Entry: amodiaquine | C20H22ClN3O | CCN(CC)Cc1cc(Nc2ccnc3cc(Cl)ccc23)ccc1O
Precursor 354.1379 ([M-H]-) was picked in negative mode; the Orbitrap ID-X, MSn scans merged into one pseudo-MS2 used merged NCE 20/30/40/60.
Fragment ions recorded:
BEGIN PEAKS
281.0477 (I=100) C16H10ClN2O-
354.1368 (I=32) C20H21ClN3O-
244.0634 (I=7)
93.0344 (I=7) C6H5O-
245.0713 (I=6) C16H9N2O-
266.0245 (I=3)
279.0322 (I=3) C16H8ClN2O-
280.0401 (I=3) C16H9ClN2O-
217.0765 (I=2) C15H9N2-
215.0608 (I=2) C15H7N2-
239.0375 (I=2) C14H8ClN2-
END PEAKS
